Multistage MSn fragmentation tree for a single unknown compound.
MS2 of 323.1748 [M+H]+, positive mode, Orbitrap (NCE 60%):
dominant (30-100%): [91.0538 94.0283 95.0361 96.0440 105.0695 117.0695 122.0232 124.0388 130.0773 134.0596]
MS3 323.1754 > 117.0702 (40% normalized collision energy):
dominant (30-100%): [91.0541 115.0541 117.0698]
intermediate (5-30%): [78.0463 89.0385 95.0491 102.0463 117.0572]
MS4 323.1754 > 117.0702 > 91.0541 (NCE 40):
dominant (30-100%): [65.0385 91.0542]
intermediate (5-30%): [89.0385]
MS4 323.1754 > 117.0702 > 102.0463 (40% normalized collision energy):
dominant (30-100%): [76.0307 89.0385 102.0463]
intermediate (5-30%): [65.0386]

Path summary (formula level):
C20H23N2O2+ -(C11H14N2O2)-> C9H9+ -(C2H2)-> C7H7+
C20H23N2O2+ -(C11H14N2O2)-> C9H9+ -(CH3)-> C8H6+
formula: C20H22N2O2
smiles: Cc1ccccc1C1CC(N(C(=O)c2cncc(O)c2)C2CC2)C1
